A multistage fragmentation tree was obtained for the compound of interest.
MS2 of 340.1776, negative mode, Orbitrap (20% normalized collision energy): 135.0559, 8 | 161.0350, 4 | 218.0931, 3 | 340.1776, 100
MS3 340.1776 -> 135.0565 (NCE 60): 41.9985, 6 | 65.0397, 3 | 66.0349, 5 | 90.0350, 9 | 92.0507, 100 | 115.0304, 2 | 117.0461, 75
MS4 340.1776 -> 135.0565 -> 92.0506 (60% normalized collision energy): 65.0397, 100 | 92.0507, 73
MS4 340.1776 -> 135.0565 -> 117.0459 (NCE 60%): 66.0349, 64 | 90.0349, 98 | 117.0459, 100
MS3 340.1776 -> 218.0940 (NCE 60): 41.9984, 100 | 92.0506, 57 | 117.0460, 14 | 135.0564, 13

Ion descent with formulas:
C18H22N5O2- -(C11H15N3O)-> C7H7N2O- -(CHNO)-> C6H6N-
C18H22N5O2- -(C11H15N3O)-> C7H7N2O- -(H2O)-> C7H5N2-
C18H22N5O2- -(C7H10N2)-> C11H12N3O2-
How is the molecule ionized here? [M-H]-. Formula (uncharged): C18H23N5O2. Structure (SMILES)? C1Cc2c(ncn2CC)CN1C(C)C(=O)Nc1ccc(C(N)=O)cc1.
